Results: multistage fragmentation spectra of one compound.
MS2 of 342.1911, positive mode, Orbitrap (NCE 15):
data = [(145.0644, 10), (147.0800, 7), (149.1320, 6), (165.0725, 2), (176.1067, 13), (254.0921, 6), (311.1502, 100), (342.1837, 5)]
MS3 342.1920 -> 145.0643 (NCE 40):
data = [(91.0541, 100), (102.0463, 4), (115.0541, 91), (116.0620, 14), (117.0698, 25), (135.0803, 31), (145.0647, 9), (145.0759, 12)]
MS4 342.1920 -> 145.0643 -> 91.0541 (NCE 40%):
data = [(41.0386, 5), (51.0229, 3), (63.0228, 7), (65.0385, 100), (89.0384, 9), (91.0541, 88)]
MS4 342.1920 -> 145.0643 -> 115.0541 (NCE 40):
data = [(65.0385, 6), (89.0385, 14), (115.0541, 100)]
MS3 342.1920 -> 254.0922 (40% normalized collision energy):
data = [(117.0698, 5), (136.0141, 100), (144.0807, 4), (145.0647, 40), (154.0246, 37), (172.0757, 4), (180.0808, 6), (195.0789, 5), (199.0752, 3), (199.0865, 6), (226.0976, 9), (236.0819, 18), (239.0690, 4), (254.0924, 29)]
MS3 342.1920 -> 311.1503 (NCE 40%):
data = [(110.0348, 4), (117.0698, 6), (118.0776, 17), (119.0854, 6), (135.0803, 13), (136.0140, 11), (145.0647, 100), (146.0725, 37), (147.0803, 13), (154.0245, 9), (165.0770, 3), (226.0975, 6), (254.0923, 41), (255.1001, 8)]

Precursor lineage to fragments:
C18H24N5O2+ -(C8H15N5O)-> C10H9O+ -(C3H2O)-> C7H7+
C18H24N5O2+ -(C8H15N5O)-> C10H9O+ -(CH2O)-> C9H7+
C18H24N5O2+ -(C4H12N2)-> C14H12N3O2+
C18H24N5O2+ -(CH5N)-> C17H19N4O2+
What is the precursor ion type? [M+H]+. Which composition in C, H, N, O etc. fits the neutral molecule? C18H23N5O2. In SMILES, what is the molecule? CNCc1c(C)cc(C(=O)Nc2cn[nH]c2C(=O)NC2CC2)cc1C.
